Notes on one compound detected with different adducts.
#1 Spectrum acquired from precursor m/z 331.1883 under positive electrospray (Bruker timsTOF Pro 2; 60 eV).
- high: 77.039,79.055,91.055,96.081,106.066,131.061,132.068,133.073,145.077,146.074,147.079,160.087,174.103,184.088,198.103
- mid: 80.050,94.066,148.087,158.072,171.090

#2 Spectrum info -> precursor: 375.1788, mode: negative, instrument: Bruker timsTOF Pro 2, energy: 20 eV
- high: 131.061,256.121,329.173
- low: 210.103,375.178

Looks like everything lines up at 330.1810 from 331.1883 as [M+H]+, 330.1806 from 375.1788 as [M+HCOO]- neutral.
Which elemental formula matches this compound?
C16H22N6O2
Major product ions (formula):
from the [M+H]+ precursor, 106.066 C7H8N+; 96.081 C6H10N+; 91.055 C7H7+; 79.055 C6H7+; 77.039 C6H5+
Which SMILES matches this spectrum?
CNC(=O)CC1(O)CCCN(c2nnnn2-c2ccc(C)cc2)C1
